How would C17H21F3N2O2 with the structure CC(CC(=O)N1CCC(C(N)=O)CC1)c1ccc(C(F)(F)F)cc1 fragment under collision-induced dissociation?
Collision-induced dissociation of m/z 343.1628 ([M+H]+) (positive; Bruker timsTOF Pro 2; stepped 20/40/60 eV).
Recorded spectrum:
1) (84.0811,22)
2) (94.0655,5)
3) (109.0451,2)
4) (112.0762,100)
5) (129.1028,31)
6) (133.0455,30)
7) (153.0517,24)
8) (159.0422,23)
9) (173.0581,39)
10) (187.0733,2)
11) (298.1425,5)
12) (303.1514,11)
13) (323.1574,14)
14) (326.1378,3)
15) (343.1633,77)
Collision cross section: 179.1
